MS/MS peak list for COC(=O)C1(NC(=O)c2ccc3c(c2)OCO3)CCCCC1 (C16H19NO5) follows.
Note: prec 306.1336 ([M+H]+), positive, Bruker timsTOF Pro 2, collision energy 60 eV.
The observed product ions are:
Abundant (above 30% of base peak)	121.0293 [C7H5O2+],149.0243 [C8H5O3+]
Less abundant (5-30%)	65.0389 [C5H5+]
Collision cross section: 168.0
